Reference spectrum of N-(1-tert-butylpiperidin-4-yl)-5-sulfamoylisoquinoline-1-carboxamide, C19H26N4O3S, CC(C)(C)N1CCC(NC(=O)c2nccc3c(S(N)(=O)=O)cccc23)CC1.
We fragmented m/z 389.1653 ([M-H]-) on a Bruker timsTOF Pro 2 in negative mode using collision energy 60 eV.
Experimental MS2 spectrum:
116.0519 3
141.0469 8 C9H5N2-
143.0618 100 C9H7N2-
144.0438 8
156.0696 7
169.0785 3 C11H9N2-
186.0670 2
197.0599 4
205.0091 4 C9H5N2O2S-
206.0157 6 C9H6N2O2S-
207.0181 4
207.0246 17
212.0816 5
220.0309 8 C10H8N2O2S-
233.0401 3
234.0463 3 C11H10N2O2S-
262.0305 2
325.2057 5
331.0869 6 C15H15N4O3S-
389.1675 3 C19H25N4O3S-
CCS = 207.8
